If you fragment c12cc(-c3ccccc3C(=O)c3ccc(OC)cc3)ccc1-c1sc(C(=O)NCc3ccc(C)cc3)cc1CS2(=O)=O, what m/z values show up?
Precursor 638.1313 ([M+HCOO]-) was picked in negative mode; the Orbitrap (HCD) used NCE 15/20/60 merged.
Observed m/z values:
592.1235 100 C34H26NO5S2-
366.0699 47
445.0553 36
381.0938 22
93.0339 12 C6H5O-
347.1059 7
365.0623 6
349.0676 4
